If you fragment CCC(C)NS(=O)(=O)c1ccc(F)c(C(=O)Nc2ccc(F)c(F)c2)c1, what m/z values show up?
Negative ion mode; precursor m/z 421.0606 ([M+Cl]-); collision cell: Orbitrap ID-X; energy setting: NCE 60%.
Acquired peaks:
63.962,14; 64.970,20; 91.019,4; 110.017,15; 111.025,27; 136.043,100; 146.097,2; 154.011,3; 157.984,7; 230.042,5; 230.065,29
